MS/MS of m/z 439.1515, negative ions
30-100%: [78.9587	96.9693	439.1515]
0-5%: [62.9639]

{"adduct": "[M-H]-", "formula": "C21H29O8P", "diagnostic_ions": "96.9693 = dihydrogen phosphate, 78.9587 = metaphosphate", "class": "Steroids and steroid derivatives / Pregnane steroids", "name": "Prednisolone phosphate", "smiles": "CC12C=CC(=O)C=C1CCC1C2C(O)CC2(C)C1CCC2(O)C(=O)COP(=O)(O)O", "instrument": "Orbitrap ID-X, MSn scans merged into one pseudo-MS2", "collision_energy": "NCE 20/40/45/60 merged"}
